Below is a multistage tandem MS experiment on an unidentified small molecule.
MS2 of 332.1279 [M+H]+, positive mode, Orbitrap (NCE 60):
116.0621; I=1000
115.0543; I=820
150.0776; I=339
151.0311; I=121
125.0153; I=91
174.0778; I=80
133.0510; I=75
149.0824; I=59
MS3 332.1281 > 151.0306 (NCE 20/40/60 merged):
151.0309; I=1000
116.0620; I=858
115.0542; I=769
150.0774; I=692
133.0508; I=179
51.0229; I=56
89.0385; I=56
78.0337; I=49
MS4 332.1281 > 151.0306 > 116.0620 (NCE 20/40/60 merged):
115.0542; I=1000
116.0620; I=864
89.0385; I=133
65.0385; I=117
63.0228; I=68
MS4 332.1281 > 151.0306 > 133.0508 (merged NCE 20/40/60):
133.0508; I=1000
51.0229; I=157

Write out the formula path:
C16H19ClN5O+ -(C7H11N5O)-> C9H8Cl+ -(Cl)-> C9H8+
Neutral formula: C16H18ClN5O. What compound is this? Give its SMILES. n1cc2c(NCC(C)(OC)c3cccc(Cl)c3)ncnc2n1C.
